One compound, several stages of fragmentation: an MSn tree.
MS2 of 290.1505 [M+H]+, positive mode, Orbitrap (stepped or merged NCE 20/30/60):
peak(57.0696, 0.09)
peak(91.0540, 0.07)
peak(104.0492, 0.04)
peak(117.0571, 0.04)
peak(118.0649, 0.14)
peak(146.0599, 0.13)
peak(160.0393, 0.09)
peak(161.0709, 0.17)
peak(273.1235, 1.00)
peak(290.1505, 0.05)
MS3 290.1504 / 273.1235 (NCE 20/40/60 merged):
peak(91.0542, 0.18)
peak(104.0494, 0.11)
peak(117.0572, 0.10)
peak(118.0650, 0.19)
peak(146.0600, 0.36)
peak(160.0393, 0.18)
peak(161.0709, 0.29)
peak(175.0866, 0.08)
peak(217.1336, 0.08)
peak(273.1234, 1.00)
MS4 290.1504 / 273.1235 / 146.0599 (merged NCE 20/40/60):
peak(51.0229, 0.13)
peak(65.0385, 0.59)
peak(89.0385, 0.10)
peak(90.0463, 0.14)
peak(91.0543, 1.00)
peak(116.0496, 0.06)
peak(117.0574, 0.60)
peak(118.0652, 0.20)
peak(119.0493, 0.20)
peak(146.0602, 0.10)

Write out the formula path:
C15H20N3O3+, minus H3N gives C15H17N2O3+, minus C6H9NO2 gives C9H8NO+
Formula: C15H19N3O3
Putative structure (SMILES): Cc1ccc(C(N)=O)cc1N1C(=O)CN(CC(C)C)C1=O
